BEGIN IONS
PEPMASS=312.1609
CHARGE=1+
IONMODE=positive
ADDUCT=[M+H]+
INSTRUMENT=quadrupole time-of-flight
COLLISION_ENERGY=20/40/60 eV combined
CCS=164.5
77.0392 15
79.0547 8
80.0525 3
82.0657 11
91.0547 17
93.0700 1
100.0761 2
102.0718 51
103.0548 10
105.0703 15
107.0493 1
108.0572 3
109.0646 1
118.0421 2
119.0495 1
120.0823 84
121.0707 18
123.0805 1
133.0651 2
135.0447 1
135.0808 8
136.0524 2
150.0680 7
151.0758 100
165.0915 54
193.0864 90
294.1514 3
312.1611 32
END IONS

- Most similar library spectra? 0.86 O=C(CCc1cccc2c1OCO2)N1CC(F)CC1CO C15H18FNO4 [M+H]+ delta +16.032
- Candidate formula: C16H22FNO4
- Which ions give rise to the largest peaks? 193.0864 C11H13O3+; 165.0915 C10H13O2+; 151.0758 C9H11O2+; 120.0823 C5H11FNO+; 105.0703 C8H9+; 102.0718 C5H9FN+; 91.0547 C7H7+; 82.0657 C5H8N+
- Identify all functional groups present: amide, alcohol, methoxy, benzene ring, pyrrolidine
- Report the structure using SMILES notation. C(CC(=O)N1CC(F)CC1CO)c1cc(OC)cc(OC)c1
